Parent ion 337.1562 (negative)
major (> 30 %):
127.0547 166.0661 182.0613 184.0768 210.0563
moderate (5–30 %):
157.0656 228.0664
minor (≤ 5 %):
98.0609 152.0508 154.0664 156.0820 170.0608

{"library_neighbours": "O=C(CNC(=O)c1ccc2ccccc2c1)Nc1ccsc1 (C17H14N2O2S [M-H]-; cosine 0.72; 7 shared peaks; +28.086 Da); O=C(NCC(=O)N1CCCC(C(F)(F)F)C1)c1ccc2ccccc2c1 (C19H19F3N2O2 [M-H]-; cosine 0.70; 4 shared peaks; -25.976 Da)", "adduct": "[M-H]-", "candidate_formulas": "C20H22N2O3 (+1.3 ppm), C10H20F6N6 (-5.6 ppm), C16H18N8O (+9.2 ppm); 45 CHNOPSFCl formulas within 10 ppm", "formula": "C20H22N2O3", "smiles": "O=C(NCC(=O)N1CCOCC12CCC2)c1ccc2ccccc2c1", "instrument": "Bruker timsTOF Pro 2", "collision_energy": "40 eV", "ccs": "187.4"}
